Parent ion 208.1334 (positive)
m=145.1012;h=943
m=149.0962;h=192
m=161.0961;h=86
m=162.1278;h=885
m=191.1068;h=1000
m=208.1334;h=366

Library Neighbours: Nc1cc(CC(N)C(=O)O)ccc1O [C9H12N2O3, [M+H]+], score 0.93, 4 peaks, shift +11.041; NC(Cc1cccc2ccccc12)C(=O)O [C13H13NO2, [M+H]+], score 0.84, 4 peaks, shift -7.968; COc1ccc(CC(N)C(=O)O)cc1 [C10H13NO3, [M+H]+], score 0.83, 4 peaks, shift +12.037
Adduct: [M+H]+
Formula: C12H17NO2
Np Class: Amino acids and Peptides > Small peptides > Aminoacids
Smiles: Cc1cc(C)c(CC(N)C(=O)O)c(C)c1
Name: 2-Amino-3-(2,4,6-trimethylphenyl)propanoic acid
Reported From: Mus musculus
Instrument: Orbitrap ID-X
Collision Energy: NCE 15%
